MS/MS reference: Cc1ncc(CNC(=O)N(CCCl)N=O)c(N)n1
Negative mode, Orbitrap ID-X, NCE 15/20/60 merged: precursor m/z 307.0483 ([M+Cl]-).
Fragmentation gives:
dominant (above 30% of base peak):
41.9981 [CNO-], 163.0614
intermediate (5-30%):
271.0708 [C9H12ClN6O2-]
